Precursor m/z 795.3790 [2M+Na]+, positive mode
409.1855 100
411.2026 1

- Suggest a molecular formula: C20H26N4O4
- Instrument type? Bruker timsTOF Pro 2
- Collision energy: 40 eV
- Collision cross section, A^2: 276.4
